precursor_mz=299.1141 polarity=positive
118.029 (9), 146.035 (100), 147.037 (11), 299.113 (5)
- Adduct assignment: [M+H]+
- Empirical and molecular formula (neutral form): C15H14N4O3
- Molecular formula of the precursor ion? C15H15N4O3+
- Structural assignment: COc1ccc(NC(=O)c2ccc3[nH]nnc3c2)c(OC)c1
- MS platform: Bruker timsTOF Pro 2
- CE: 20 eV
- CCS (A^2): 170.7
